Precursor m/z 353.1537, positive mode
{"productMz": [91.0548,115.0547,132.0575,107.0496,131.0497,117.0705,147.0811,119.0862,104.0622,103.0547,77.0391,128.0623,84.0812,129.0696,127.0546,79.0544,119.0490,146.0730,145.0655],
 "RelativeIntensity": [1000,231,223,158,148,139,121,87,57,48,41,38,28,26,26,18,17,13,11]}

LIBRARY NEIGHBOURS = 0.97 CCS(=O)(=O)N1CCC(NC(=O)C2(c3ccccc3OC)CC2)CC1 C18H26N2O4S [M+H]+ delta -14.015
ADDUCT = [M+H]+
FORMULA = C17H24N2O4S
FRAGMENTS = 132.0575 C9H8O+, 131.0497 C9H7O+, 115.0547 C9H7+, 107.0496 C7H7O+, 91.0548 C7H7+
SMILES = COc1ccccc1C1(C(=O)NC2CCN(S(C)(=O)=O)CC2)CC1
INSTRUMENT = Bruker timsTOF Pro 2
COLLISION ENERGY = 60 eV
CCS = 178.3
